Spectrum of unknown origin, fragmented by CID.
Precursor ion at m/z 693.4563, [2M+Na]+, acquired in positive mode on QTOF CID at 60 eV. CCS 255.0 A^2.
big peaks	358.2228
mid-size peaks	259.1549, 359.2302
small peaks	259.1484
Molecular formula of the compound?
C17H29N5O2
Structure, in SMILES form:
CC(C)CNC(=O)N1CCCC(C(=O)N(C)CCn2cccn2)C1
